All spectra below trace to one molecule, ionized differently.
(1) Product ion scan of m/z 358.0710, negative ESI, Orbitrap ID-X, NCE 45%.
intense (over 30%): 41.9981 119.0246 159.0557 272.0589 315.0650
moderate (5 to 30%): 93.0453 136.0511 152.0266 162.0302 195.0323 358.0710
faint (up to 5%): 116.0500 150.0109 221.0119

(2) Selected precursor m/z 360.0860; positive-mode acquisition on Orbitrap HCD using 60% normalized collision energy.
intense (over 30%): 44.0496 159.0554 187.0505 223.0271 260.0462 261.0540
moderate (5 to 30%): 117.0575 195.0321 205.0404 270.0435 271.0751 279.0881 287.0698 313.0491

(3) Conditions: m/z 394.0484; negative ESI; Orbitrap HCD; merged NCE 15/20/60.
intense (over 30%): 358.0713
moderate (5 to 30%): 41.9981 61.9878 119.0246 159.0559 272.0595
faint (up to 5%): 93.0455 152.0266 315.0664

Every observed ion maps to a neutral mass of 359.0783 from 358.0710 as [M-H]-, 359.0787 from 360.0860 as [M+H]+, 359.0790 from 394.0484 as [M+Cl]-.
1. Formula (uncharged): C16H14ClN5O3
2. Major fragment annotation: from the [M-H]- precursor, 315.0650 C15H12ClN4O2-, 272.0589 C14H11ClN3O-, 159.0557 C9H7N2O-, 119.0246 C6H3N2O-, 41.9981 CNO-
3. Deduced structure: NC(=O)c1ccc(NC(=O)c2ccc(Cl)c(N3CCNC3=O)c2)cn1
